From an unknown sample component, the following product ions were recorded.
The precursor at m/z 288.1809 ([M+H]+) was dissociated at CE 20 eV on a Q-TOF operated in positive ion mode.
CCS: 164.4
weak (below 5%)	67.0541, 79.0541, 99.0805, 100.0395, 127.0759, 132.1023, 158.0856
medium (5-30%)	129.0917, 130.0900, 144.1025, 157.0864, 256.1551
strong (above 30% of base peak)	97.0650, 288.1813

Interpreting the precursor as [M+H]+ gives M = 288.1809 - 1.0073, i.e. 287.1736 Da.
For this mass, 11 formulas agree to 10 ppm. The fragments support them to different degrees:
C14H25NO5 +1.2 ppm, 96%
C15H26FNOS +6.0 ppm, 68%
C12H22FN5O2 -7.4 ppm, 77%
C13H26N3O2P -9.2 ppm, 75%
C14H25NO5 (+1.2 ppm, RDBE 3) gives the best fit to the product ions.
Proposed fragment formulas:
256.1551 C13H22NO4+, loss of methanol (CH4O)
157.0864 C8H13O3+, loss of C6H13NO2
144.1025 C7H14NO2+, loss of C7H12O3
129.0917 C7H13O2+, loss of C7H13NO3
97.0650 C6H9O+, loss of C8H17NO4
Suggested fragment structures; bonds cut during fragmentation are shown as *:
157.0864 *C(=O)C1(COC)CCOCC1
129.0917 *C1(COC)CCOCC1
97.0650 *CC1(*)CCOCC1
The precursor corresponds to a C14H25NO5 species with structure COCC1(C(=O)N2CC(OC)C(OC)C2)CCOCC1.
